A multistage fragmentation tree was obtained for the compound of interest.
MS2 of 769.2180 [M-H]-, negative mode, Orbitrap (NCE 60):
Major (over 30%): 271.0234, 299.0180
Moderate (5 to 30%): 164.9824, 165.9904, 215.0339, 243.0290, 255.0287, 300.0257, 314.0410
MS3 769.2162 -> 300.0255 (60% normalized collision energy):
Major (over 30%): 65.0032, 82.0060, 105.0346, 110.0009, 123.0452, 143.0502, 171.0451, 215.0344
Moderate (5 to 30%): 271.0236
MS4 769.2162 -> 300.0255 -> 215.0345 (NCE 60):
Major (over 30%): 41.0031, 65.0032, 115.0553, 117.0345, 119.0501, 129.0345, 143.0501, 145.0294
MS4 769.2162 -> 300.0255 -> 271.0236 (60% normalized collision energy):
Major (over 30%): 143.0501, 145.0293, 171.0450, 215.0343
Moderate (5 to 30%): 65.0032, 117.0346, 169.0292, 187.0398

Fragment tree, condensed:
C34H41O20- -(C19H33O13)-> C15H8O7- -(CHO)-> C14H7O6-
formula	C34H42O20
class	Flavonoid glycosides
smiles	COc1c(O)cc2oc(-c3ccc(O)cc3)c(OC3OC(COC4OC(C)C(O)C(O)C4O)C(O)C(O)C3OC3OC(C)C(O)C(O)C3O)c(=O)c2c1O
